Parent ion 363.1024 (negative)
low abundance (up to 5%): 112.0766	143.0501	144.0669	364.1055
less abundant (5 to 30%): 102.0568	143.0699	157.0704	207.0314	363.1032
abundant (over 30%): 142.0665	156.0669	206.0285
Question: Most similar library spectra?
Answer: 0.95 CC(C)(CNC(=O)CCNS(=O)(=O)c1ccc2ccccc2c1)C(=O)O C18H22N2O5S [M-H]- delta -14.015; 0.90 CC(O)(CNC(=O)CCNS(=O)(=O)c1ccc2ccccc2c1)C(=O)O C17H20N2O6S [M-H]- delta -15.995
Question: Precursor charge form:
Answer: [M-H]-
Question: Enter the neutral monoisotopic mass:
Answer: 364.1093
Question: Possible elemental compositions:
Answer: C15H14F2N6O3 (+0.4 ppm), C17H20N2O5S (+1.1 ppm), C11H21N6O4PS (+3.9 ppm), C15H14F6N4 (-7.1 ppm); 122 CHNOPSFCl formulas within 10 ppm
Question: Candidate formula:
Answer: C17H20N2O5S
Question: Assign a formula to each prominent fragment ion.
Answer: 206.0285 C10H8NO2S-, 156.0669 C7H10NO3-, 144.0669 C6H10NO3-, 112.0766 C6H10NO-, 102.0568 C4H8NO2-
Question: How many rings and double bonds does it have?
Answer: 9
Question: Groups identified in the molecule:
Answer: carboxylic acid, amide, sulfonamide, benzene ring
Question: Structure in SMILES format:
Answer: CC(C)(NC(=O)CCNS(=O)(=O)c1ccc2ccccc2c1)C(=O)O
Question: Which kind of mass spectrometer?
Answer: Bruker timsTOF Pro 2
Question: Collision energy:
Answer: stepped 20/40/60 eV
Question: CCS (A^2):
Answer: 183.5
